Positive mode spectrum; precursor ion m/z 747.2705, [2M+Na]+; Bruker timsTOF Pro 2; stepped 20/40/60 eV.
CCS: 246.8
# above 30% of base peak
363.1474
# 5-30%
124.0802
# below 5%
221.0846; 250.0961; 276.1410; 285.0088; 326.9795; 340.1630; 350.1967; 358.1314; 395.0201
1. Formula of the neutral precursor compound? C17H19FN4O4
2. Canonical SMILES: CCCc1nc(C(=O)N2CCOC(C(=O)O)C2)nn1-c1ccccc1F
